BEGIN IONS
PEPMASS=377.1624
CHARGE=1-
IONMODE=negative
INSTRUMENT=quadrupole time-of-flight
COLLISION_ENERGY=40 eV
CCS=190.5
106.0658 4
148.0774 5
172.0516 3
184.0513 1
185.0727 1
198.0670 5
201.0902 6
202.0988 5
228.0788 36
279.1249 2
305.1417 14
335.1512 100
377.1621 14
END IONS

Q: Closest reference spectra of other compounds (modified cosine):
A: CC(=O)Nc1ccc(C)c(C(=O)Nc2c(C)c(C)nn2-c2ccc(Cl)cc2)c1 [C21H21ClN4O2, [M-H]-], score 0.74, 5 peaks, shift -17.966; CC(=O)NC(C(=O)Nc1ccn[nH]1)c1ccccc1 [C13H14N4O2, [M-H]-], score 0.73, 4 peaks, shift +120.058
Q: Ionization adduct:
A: [M-H]-
Q: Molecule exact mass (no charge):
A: 378.1692
Q: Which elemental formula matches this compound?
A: C21H22N4O3
Q: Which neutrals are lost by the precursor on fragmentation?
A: C2H2O (ketene) to 335.1512
Q: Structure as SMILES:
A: C1CCC(c2nc3cc(NC(=O)c4cccc(NC(C)=O)c4C)ccc3[nH]2)O1
